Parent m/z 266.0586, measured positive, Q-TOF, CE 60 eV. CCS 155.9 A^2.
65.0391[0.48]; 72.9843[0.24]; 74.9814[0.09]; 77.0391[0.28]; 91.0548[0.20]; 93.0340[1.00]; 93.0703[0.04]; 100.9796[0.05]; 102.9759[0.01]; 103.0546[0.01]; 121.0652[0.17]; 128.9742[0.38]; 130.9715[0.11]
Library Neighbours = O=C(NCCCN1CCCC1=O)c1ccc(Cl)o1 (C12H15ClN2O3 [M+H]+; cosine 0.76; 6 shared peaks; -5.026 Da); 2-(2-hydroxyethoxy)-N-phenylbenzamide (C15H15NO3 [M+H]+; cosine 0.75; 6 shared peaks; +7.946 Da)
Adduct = [M+H-CH3OH]+
Neutral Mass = 297.0768
Candidate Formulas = C13H8FN7O (+0.3 ppm), C14H16ClNO4 (+2.5 ppm), C14H17Cl2N3 (-8.1 ppm); 47 CHNOPSFCl formulas within 10 ppm
Formula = C14H16ClNO4
Fragments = 128.9742 C5H2ClO2+, 121.0652 C8H9O+, 100.9796 C4H2ClO+, 93.0340 C6H5O+, 91.0548 C7H7+, 77.0391 C6H5+, 72.9843 C3H2Cl+, 65.0391 C5H5+
Smiles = COC(=O)C1C2CCC(C2)C1NC(=O)c1ccc(Cl)o1
